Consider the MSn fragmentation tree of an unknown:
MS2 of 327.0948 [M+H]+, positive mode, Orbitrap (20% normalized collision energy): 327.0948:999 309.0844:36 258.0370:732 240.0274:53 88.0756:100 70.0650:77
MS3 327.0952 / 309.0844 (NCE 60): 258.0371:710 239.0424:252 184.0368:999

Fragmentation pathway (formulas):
C15H14F3N2O3+, minus H2O gives C15H12F3N2O2+
Neutral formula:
C15H13F3N2O3
Structure, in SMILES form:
CC1(O)CN(C(=O)c2cc3ccc(C(F)(F)F)cc3[nH]c2=O)C1
